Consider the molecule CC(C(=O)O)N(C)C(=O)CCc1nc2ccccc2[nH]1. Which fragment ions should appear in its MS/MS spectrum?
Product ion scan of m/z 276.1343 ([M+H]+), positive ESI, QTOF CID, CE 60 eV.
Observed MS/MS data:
# dominant
131.061
# intermediate
77.039, 92.050, 104.050, 119.061, 145.077
# minor
65.039
Collision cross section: 162.6
